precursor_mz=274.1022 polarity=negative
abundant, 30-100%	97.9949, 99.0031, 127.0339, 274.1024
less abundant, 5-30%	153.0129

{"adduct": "[M-H]-", "formula": "C14H17N3OS", "smiles": "CC(Sc1ncc[nH]1)C(=O)NC(C)c1ccccc1", "instrument": "Bruker timsTOF Pro 2", "collision_energy": "20 eV", "ccs": "163.8"}
